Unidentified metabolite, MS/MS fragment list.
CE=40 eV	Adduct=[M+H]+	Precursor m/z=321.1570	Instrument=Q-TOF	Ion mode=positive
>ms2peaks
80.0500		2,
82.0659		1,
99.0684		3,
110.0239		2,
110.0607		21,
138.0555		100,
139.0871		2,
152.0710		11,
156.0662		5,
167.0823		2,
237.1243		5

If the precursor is [M+H]+, then M = 321.1570 - 1.0073 = 320.1497 Da.
33 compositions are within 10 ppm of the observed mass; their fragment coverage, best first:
C12H21FN4O5 +0.4 ppm, 100%
C13H25N2O5P -1.2 ppm, 100%
C15H20N4O4 +4.0 ppm, 100%
Result: C15H20N4O4 (+4.0 ppm, RDBE 8). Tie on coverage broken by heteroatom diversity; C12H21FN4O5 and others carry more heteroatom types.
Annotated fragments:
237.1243 C12H17N2O3+, loss of C3H4N2O
152.0710 C8H10NO2+, loss of C7H11N3O2
138.0555 C7H8NO2+, loss of C8H13N3O2
110.0607 C6H8NO+, loss of C9H13N3O3
The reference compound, o1nc(C)nc1C1C(C)OCCN1C(=O)c1coc(CCC)n1, has the formula C15H20N4O4.
Isomers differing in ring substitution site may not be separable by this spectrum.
